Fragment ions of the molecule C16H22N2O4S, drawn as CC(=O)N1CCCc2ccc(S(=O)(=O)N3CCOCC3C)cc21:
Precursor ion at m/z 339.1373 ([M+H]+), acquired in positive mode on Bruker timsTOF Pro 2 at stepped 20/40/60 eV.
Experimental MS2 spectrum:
174.0919 (100, C11H12NO+), 339.1379 (69, C16H23N2O4S+), 146.0607 (42, C9H8NO+), 132.0814 (26, C9H10N+), 100.0762 (19, C5H10NO+), 238.0540 (16, C11H12NO3S+), 281.0961 (15, C13H17N2O3S+), 117.0578 (11, C8H7N+)
